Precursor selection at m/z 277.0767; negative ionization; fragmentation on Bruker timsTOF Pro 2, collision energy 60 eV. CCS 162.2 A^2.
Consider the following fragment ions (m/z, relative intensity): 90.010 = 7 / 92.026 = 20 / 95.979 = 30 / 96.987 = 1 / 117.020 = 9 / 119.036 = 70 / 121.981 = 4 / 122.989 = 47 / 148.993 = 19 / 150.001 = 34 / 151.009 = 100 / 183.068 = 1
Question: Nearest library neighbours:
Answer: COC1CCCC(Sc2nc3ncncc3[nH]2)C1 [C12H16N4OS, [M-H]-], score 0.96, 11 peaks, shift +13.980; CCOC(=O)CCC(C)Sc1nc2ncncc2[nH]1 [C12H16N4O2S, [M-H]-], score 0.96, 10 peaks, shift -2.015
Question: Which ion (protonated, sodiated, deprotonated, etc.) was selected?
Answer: [M-H]-
Question: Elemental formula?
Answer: C12H14N4O2S
Question: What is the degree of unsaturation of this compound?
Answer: 8
Question: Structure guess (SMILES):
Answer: COC(=O)CC1(CSc2nc3ncncc3[nH]2)CC1
